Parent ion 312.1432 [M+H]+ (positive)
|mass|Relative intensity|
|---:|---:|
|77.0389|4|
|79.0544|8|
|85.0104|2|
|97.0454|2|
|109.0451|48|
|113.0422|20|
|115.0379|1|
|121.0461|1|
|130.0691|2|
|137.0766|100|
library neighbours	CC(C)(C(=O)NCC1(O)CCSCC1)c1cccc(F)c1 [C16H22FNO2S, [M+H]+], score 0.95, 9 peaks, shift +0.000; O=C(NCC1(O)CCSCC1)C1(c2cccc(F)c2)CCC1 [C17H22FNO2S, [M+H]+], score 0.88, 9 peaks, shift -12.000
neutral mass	311.1355
candidate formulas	C16H22FNO2S (+1.3 ppm), C13H23F2NO3S (-2.4 ppm), C11H23ClFN5S (+4.0 ppm), C12H18FN7S (+9.9 ppm); 27 CHNOPSFCl formulas within 10 ppm
formula	C16H22FNO2S
fragments	137.0766 C9H10F+, 113.0422 C6H9S+, 109.0451 C7H6F+, 79.0544 C6H7+, 77.0389 C6H5+
smiles	CC(C)(C(=O)NCC1(O)CCSCC1)c1ccc(F)cc1
instrument	Bruker timsTOF Pro 2
collision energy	40 eV
ccs	173.1
